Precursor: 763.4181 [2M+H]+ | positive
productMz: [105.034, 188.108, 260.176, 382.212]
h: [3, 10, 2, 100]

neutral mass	381.2052
formula	C22H27N3O3
smiles	CC(C)c1cc(C(=O)N(C)C2CCN(C(=O)c3ccccc3)CC2)cc(O)n1
instrument	Bruker timsTOF Pro 2
collision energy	40 eV
ccs	269.8
